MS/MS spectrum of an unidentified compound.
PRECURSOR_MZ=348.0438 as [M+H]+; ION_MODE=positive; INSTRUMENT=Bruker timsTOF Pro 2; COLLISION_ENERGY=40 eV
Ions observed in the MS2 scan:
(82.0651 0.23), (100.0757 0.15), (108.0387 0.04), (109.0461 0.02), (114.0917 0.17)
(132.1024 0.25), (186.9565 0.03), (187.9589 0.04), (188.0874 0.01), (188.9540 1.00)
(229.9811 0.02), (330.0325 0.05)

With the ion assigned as [M+H]+, the free molecule has mass 348.0438 - 1.0073 = 347.0365.
Elemental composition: C14H14BrN5O, -4.8 ppm, RDBE 10.
Assign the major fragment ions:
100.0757 C5H10NO+, loss of C9H5BrN4
82.0651 C5H8N+, loss of C9H7BrN4O
Cleaved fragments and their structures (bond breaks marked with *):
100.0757 *C(=O)NC(*)(C)CC
Solution: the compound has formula C14H14BrN5O and SMILES n1(-c2ccc(C(=O)NC(C)(C#C)CC)nn2)cc(Br)cn1.
